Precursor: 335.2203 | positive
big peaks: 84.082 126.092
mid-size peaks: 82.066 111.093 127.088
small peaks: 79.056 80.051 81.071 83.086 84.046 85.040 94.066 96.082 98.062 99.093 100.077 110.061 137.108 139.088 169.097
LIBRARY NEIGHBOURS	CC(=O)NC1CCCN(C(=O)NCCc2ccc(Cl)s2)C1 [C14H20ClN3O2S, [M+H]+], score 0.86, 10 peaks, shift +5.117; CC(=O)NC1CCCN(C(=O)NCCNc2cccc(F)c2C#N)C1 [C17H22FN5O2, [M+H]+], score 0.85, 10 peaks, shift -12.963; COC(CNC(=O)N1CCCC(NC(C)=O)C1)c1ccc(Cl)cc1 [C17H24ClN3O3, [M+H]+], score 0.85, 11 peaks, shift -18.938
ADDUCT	[M+H]+
FORMULA	C16H26N6O2
FRAGMENTS	127.088 C6H11N2O+; 126.092 C7H12NO+; 111.093 C6H11N2+; 84.082 C5H10N+; 82.066 C5H8N+
SMILES	CC(=O)NC1CCCN(C(=O)Cn2nnnc2C2CCCCC2)C1
INSTRUMENT	Bruker timsTOF Pro 2
COLLISION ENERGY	60 eV
CCS	185.9
